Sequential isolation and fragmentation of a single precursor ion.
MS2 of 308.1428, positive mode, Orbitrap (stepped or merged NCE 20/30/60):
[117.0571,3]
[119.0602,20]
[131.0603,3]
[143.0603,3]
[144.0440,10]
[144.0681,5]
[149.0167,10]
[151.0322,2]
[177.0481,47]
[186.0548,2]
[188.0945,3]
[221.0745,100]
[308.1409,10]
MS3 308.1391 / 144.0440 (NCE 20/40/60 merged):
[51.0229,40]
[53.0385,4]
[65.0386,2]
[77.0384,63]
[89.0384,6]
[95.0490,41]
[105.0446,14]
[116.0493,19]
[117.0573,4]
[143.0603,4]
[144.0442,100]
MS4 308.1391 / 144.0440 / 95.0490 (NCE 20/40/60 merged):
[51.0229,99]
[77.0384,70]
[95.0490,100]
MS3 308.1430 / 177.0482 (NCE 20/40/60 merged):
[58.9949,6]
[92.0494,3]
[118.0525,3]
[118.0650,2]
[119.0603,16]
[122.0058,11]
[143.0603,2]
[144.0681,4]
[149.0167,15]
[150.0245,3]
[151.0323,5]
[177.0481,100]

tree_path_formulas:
C15H22N3O2S+, minus C6H16N2OS gives C9H6NO+
C15H22N3O2S+, minus C6H13NO2 gives C9H9N2S+
What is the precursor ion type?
[M+H]+
What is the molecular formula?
C15H21N3O2S
Please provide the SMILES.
CCCC(=O)NC(=S)Nc1ccccc1N1CCOCC1
Compound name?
N-butyryl-N'-(2-morpholin-4-ylphenyl)thiourea
